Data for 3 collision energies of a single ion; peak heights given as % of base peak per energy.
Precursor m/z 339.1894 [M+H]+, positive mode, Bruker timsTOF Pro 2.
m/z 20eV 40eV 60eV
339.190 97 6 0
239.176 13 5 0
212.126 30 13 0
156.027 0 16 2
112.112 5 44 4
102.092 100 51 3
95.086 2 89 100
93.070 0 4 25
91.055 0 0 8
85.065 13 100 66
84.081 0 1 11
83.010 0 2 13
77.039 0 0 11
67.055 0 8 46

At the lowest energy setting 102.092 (C5H12NO+) is the base peak; at the highest, 95.086 (C7H11+) is.
fragments: 239.176 C13H23N2O2+; 212.126 C9H17F3NO+; 112.112 C7H14N+; 102.092 C5H12NO+; 95.086 C7H11+; 93.070 C7H9+; 85.065 C5H9O+; 84.081 C5H10N+
formula: C15H25F3N2O3
smiles: CC1(NC(=O)NCC2CCCCC2OCC(F)(F)F)CCOC1
